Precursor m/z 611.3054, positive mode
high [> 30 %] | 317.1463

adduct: [2M+Na]+
formula: C15H22N2O4
instrument: Bruker timsTOF Pro 2
collision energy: 20 eV
ccs: 228.6
